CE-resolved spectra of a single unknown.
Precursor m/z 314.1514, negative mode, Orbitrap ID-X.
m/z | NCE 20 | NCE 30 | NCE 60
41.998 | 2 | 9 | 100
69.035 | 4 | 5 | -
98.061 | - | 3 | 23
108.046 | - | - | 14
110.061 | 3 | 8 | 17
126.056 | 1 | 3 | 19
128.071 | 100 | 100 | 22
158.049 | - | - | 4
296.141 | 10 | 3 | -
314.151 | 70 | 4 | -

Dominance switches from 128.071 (C6H10NO2-) to 41.998 (CNO-) across the collision energy range.
ADDUCT	[M-H]-
FORMULA	C17H21N3O3
SMILES	COc1ccc2ccc(NCC3(C(N)=O)CCOCC3)nc2c1
